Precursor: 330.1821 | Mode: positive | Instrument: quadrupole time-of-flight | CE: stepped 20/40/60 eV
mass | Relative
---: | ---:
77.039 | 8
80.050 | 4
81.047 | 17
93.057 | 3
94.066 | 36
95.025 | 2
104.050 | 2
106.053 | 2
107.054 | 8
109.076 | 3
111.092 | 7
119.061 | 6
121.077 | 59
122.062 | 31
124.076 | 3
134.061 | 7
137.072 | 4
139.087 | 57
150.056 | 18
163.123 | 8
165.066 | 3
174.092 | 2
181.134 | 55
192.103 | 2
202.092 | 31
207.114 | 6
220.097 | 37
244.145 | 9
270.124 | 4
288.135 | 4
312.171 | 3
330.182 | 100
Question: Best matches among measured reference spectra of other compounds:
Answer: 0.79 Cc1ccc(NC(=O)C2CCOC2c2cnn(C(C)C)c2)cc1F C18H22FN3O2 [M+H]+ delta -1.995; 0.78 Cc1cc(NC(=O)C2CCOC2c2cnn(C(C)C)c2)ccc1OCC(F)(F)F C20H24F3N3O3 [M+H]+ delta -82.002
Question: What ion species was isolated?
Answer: [M+H]+
Question: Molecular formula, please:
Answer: C18H23N3O3
Question: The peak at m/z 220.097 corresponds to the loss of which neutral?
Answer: C6H10N2
Question: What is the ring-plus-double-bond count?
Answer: 9
Question: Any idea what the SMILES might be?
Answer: Cc1ccc(O)c(NC(=O)C2CCOC2c2cnn(C(C)C)c2)c1
